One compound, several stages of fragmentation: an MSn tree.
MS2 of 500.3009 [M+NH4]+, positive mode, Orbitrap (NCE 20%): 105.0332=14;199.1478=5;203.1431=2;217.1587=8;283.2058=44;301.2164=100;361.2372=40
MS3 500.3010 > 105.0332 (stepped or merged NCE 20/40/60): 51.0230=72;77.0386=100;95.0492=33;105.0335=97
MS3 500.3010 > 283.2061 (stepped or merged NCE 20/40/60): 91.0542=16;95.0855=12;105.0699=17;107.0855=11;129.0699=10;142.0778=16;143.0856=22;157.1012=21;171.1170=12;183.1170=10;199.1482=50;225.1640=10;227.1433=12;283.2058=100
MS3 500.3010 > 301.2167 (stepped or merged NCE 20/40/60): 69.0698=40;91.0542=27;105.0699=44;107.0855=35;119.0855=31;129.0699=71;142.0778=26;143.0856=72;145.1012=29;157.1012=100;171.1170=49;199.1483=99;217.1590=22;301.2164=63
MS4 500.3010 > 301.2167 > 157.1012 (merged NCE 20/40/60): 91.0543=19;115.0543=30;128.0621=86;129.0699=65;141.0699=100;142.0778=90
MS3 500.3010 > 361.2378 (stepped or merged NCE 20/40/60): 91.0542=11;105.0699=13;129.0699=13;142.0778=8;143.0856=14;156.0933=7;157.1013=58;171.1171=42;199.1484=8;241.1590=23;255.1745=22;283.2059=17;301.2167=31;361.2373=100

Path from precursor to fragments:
C29H42NO6+ -(C22H37NO5)-> C7H5O+
C29H42NO6+ -(C9H15NO5)-> C20H27O+
C29H42NO6+ -(C9H13NO4)-> C20H29O2+ -(C8H16O2)-> C12H13+
C29H42NO6+ -(C7H9NO2)-> C22H33O4+
1. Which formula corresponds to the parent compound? C29H38O6
2. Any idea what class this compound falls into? Prenol lipids / Diterpenoids
3. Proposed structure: CC(=O)OC1C(OC(=O)c2ccccc2)C2C(C)(C)CC(=O)CC2(C)C23CCC(C)(C2)C(O)CC13
